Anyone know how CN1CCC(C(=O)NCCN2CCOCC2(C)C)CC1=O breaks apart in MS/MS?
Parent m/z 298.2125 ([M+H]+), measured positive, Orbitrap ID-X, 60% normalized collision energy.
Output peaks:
mass_to_charge = { 44.0495,70.0651,72.0443,81.0334,94.0651,112.0757,122.0601,124.0757,139.0867,140.0707,152.0707,183.1130 };
rel = { 18.3,12.9,20.2,10.9,19.1,100.0,9.7,49.1,59.9,28.0,82.3,57.6 };
label = ["C2H6N+","C4H8N+","C3H6NO+","C5H5O+","C6H8N+","C6H10NO+","C7H8NO+","C7H10NO+","C7H11N2O+","C7H10NO2+","C8H10NO2+","C9H15N2O2+"]
